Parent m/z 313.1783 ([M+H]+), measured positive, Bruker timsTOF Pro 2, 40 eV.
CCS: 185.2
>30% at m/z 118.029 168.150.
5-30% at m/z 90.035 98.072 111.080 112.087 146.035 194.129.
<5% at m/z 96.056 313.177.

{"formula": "C16H20N6O", "smiles": "Cn1nc(CC(C)(C)C)cc1NC(=O)c1ccc2[nH]nnc2c1"}
